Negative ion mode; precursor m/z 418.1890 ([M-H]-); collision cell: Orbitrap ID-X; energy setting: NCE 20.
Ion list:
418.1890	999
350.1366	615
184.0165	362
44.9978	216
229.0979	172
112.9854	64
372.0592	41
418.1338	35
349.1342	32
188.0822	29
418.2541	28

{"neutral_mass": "419.1957", "formula": "C23H25N5O3", "precursor_ion": "C23H24N5O3-", "smiles": "COc1cc(OC)cc(-c2cccc(NC(=O)C3CCN(c4cnccn4)CC3)n2)c1"}
